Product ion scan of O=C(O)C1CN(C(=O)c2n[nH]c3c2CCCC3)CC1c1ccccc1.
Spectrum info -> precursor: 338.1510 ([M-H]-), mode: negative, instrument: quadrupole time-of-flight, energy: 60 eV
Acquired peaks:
>30%: m/z 117.071 [C9H9-]
5-30%: m/z 115.056 [C9H7-], 121.077 [C7H9N2-], 176.083 [C9H10N3O-]
<5%: m/z 146.072 [C8H8N3-]
CCS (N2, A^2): 187.4
